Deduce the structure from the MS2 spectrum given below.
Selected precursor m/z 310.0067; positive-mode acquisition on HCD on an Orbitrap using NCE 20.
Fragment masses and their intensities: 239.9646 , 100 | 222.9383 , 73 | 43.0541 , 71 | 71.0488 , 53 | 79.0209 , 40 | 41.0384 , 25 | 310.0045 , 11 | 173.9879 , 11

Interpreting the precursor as [M+H]+ gives M = 310.0067 - 1.0073, i.e. 308.9994 Da.
Within 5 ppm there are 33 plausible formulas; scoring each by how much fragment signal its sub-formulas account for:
C11H13Cl2NO3S +0.3 ppm, 100%
C10H13ClNO4PS +0.9 ppm, 97%
C10H7N5O3S2 +1.3 ppm, 100%
C9H9ClFN3O4S +2.6 ppm, 100%
C8H9FN3O5PS +3.1 ppm, 100%
Candidates C11H13Cl2NO3S and C10H7N5O3S2 explain the spectrum equally; C11H13Cl2NO3S is correct (+0.3 ppm, RDBE 5).
Assign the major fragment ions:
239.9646 C7H8Cl2NO2S+, loss of C4H6O
222.9383 C7H5Cl2O2S+, loss of C4H9NO
71.0488 C4H7O+, loss of C7H7Cl2NO2S
43.0541 C3H7+, loss of C8H7Cl2NO3S
41.0384 C3H5+, loss of C8H9Cl2NO3S
Substructures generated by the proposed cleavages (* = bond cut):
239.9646 *NS(=O)(=O)c1c(Cl)ccc(C)c1Cl
222.9383 *S(=O)(=O)c1c(Cl)ccc(C)c1Cl
71.0488 *C(=O)C(C)C
Match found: C11H13Cl2NO3S / Cc1ccc(Cl)c(S(=O)(=O)NC(=O)C(C)C)c1Cl
